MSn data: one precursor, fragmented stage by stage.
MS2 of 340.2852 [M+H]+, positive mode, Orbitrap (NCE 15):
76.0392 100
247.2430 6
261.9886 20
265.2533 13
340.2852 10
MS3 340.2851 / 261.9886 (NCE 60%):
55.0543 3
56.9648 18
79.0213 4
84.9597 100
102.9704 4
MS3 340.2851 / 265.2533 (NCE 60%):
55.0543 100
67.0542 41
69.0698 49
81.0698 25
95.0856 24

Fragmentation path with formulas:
C20H38NO3+, minus C2H5NO2 gives C18H33O+
Formula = C20H37NO3
Class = Carboxylic acids and derivatives / Amino acids, peptides, and analogues
Np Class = Fatty acids; Fatty amides; N-acyl amines
Name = N-oleoylglycine
Smiles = CCCCCCCCC=CCCCCCCCC(=O)NCC(=O)O
Reported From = Homo sapiens
